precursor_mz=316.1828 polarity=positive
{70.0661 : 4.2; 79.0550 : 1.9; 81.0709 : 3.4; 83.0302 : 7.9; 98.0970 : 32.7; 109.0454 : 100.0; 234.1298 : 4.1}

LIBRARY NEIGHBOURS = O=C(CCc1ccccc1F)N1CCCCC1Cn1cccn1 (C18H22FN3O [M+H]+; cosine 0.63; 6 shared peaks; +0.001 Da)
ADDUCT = [M+H]+
FORMULA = C18H22FN3O
FRAGMENTS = 234.1298 C14H17FNO+, 109.0454 C7H6F+, 98.0970 C6H12N+, 81.0709 C6H9+, 70.0661 C4H8N+
DIAGNOSTIC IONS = 109.0454 = fluorobenzyl
RDBE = 9
SMILES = Cc1cnn(CC2CCCCN2C(=O)Cc2cccc(F)c2)c1
INSTRUMENT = Bruker timsTOF Pro 2
COLLISION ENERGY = 60 eV
CCS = 172.9
